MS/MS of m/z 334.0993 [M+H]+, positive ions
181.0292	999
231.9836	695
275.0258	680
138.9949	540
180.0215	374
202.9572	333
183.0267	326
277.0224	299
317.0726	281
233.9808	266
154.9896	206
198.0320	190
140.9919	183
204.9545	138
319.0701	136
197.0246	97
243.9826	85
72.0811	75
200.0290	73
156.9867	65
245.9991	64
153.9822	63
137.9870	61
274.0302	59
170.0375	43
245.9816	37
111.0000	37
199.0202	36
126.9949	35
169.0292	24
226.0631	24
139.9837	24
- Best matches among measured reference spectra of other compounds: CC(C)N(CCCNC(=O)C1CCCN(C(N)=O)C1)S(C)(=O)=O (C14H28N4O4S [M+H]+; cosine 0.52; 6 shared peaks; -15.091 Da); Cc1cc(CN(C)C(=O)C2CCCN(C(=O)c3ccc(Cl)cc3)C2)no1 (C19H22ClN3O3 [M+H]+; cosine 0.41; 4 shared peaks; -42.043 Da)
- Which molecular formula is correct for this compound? C13H20ClN3O3S
- Precursor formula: C13H21ClN3O3S+
- Annotation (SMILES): C(CN)NC(=O)c1cc(S(=O)(=O)N(C)C(C)C)ccc1Cl
- Instrument: Bruker timsTOF Pro 2
- CE: 40 eV
- CCS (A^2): 188.5
